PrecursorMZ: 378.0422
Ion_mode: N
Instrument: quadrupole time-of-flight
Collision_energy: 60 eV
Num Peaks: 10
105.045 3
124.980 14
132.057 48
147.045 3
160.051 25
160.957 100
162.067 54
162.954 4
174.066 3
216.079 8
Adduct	[M-H]-
Formula	C17H15Cl2N3O3
Smiles	O(c1cccc(Cl)c1Cl)C(C)C(=O)N1CC(=O)Nc2c(C)ccnc21
